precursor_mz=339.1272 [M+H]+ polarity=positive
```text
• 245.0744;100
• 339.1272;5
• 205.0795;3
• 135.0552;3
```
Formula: C18H18N4OS
Smiles: Cc1nc(SCC(=O)Nc2ccccn2)n(-c2ccccc2)c1C
Instrument: Orbitrap ID-X
Collision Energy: 15% (normalized)
